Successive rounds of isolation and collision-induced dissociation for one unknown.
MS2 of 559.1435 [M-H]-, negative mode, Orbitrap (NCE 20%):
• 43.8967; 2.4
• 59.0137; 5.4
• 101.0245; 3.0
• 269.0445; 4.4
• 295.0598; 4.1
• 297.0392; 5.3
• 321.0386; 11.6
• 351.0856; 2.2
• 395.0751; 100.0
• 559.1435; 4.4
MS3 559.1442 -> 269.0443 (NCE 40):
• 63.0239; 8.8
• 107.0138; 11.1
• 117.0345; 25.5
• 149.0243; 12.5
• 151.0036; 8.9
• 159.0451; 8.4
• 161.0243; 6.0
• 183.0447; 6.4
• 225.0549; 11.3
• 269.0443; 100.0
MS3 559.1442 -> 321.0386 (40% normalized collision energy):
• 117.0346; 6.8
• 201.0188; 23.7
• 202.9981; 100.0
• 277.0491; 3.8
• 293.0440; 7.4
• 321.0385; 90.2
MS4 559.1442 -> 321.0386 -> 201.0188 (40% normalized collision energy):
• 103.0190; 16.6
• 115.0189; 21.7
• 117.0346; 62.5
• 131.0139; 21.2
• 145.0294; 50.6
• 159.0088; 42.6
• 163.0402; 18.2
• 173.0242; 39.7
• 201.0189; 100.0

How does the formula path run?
C27H27O13- -(C12H18O8)-> C15H9O5-
C27H27O13- -(C9H18O7)-> C18H9O6-
Formula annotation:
C27H28O13
Name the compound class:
Flavonoid glycosides
Natural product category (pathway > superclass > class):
Shikimates and Phenylpropanoids / Flavonoids
Suggested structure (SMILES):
CC1OC(c2c(O)cc3oc(-c4ccc(O)cc4)cc(=O)c3c2O)C(OC2OC(C)C(O)C(O)C2O)C(O)C1=O
Identified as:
Apimaysin
